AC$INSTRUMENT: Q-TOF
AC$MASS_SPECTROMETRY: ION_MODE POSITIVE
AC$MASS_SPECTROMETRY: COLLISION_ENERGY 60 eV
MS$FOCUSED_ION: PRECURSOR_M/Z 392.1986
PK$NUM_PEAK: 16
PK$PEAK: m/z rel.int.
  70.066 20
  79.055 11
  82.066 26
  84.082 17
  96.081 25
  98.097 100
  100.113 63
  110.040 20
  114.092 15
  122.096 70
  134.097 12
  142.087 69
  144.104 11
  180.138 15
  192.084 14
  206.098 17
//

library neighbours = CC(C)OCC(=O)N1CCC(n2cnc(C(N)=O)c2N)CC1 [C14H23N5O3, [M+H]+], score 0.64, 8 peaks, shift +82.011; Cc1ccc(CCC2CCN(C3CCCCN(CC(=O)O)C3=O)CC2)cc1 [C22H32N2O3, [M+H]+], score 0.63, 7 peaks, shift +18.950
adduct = [M+H]+
formula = C20H26FN3O4
groups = carboxylic acid; amide; lactam; tertiary amine; benzene ring; piperidine; aryl fluoride
smiles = O=C(O)CN1CCCCC(N2CCC(C(=O)Nc3ccc(F)cc3)CC2)C1=O
